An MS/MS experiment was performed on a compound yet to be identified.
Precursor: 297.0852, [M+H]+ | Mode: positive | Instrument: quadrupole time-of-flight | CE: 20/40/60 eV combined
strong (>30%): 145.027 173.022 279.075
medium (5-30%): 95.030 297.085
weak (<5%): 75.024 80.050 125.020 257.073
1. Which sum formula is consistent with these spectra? C14H11F3N2O2
2. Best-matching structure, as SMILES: c1ccc(NC(=O)c2ccccc2C(F)(F)F)c(=O)n1C
